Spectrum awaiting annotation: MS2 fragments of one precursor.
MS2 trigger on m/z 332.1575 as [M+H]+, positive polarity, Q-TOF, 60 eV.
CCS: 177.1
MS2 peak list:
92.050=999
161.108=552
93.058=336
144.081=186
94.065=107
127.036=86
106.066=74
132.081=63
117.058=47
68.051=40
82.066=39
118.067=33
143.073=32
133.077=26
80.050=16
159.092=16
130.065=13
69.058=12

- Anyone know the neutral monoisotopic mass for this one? 331.1496
- Precursor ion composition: C18H20F2N3O+
- What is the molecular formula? C18H19F2N3O
- Deduced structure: O=C(NCc1cc(F)ccc1F)C1CCCN1Cc1ccccn1
- Chemical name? N-[(2,5-difluorophenyl)methyl]-1-[(pyridin-2-yl)methyl]pyrrolidine-2-carboxamide
